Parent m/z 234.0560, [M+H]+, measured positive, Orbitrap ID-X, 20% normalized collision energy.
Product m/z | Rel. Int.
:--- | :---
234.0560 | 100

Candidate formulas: C9H13Cl2N3 (+0.3 ppm), C12H8FNO3 (-0.4 ppm), C15H7NO2 (+4.5 ppm); 10 CHNOPSFCl formulas within 5 ppm. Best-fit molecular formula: C12H8FNO3. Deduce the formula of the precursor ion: C12H9FNO3+.
